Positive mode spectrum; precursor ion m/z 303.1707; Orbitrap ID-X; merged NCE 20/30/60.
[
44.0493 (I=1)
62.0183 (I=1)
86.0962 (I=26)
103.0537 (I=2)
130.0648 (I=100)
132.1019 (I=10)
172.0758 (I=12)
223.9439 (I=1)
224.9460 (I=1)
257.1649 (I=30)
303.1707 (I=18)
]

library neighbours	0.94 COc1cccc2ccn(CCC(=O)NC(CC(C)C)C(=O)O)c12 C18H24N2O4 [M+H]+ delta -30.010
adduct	[M+H]+
neutral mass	302.1630
formula	C17H22N2O3
precursor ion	C17H23N2O3+
rdbe	8
class	Amino acids, peptides, and analogues
smiles	CC(C)CC(NC(=O)CCn1ccc2ccccc21)C(=O)O
